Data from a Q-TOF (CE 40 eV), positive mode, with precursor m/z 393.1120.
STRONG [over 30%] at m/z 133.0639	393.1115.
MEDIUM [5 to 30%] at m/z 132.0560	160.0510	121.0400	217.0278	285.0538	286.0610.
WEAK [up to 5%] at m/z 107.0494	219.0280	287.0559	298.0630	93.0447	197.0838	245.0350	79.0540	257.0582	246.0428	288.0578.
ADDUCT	[M+H]+
FORMULA	C21H17ClN4O2
SMILES	Cc1ccc(Oc2ccc(Cl)cc2NC(=O)c2ccc3nnc(C)n3c2)cc1
